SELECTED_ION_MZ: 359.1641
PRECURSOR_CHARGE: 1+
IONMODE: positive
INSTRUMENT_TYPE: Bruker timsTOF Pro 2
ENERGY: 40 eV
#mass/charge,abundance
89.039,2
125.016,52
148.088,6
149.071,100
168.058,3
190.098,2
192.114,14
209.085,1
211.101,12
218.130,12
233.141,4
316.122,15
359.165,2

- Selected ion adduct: [M+H]+
- If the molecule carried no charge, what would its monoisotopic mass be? 358.1560
- Can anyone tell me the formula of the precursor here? C19H24ClN4O+
- Which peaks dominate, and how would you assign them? 316.122 C17H19ClN3O+; 218.130 C12H16N3O+; 211.101 C11H16ClN2+; 149.071 C8H9N2O+; 125.016 C7H6Cl+
- Fragment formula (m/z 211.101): C11H16ClN2+
- If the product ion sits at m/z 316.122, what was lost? C2H5N
- Characteristic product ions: 125.016 = chlorobenzyl
- State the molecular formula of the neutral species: C19H23ClN4O
- Note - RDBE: 10
- Present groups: amide; tertiary amine; benzene ring; piperazine; pyrazole; aryl chloride
- Annotated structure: O=C(c1[nH]nc2c1CCCC2)N1CCN(Cc2ccccc2Cl)CC1
- Name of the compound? 3-{4-[(2-chlorophenyl)methyl]piperazine-1-carbonyl}-4,5,6,7-tetrahydro-2H-indazole
